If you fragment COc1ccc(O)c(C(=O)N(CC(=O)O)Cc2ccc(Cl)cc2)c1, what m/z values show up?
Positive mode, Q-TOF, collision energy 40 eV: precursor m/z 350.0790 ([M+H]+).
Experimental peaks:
peak_mz, abundance, annotation
89.038, 5.1, C7H5+
95.050, 12.2, C6H7O+
123.045, 16.6, C7H7O2+
125.016, 100.0, C7H6Cl+
151.040, 73.5, C8H7O3+
Ion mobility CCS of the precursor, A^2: 180.1
